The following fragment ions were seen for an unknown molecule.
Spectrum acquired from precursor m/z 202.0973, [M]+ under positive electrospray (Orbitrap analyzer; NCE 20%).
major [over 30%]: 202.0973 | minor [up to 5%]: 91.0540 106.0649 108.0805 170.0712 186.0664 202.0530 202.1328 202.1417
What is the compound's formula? C11H12N3O+
Write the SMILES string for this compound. O(C)c1cc(N)cn[n+]1-c1ccccc1
What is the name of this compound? amezinium
